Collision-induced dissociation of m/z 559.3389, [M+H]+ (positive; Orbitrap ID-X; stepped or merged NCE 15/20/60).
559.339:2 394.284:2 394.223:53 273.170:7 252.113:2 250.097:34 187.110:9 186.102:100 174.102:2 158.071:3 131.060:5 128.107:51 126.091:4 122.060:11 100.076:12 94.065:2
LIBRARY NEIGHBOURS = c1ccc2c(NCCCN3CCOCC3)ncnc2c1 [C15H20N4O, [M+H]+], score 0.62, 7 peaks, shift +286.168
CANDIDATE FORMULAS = C32H42N6O3 (-0.4 ppm), C32H50N2O2S2 (+0.5 ppm), C19H44ClF5N10O (+1.4 ppm), C29H43FN6O4 (-2.4 ppm); 106 CHNOPSFCl formulas within 5 ppm
FORMULA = C32H42N6O3
FRAGMENTS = 394.223 C22H28N5O2+; 250.097 C15H12N3O+; 128.107 C7H14NO+; 122.060 C7H8NO+; 100.076 C5H10NO+
DIAGNOSTIC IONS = 100.076 = methylene-morpholinium
SMILES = Cc1ccc(CCCO)c(NCc2ccc3nc(NCCCN4CCOCC4)n(Cc4nc(C)ccc4O)c3c2)c1
